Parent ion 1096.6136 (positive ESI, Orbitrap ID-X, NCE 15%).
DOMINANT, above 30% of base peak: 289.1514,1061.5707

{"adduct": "[M+NH4]+", "neutral_mass": "1078.5798", "formula": "C51H82N8O17", "class": "Amino acids, peptides, and analogues", "np_class": "Amino acids and Peptides / Oligopeptides", "name": "Pneumocandin A0", "smiles": "CCC(C)CC(C)CCCCCCCCC(=O)NC1CC(O)C(O)NC(=O)C2C(O)C(C)CN2C(=O)C(C(O)CC(N)=O)NC(=O)C(C(O)C(O)c2ccc(O)cc2)NC(=O)C2CC(O)CN2C(=O)C(C(C)O)NC1=O"}
